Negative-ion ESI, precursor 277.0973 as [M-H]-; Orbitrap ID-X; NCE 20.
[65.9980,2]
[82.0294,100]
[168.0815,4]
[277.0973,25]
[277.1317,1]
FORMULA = C17H14N2O2
CLASS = Benzene and substituted derivatives / Biphenyls and derivatives
SMILES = CC(O)=C(C#N)C(=O)Nc1ccc(-c2ccccc2)cc1
NAME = hDHODH-IN-1
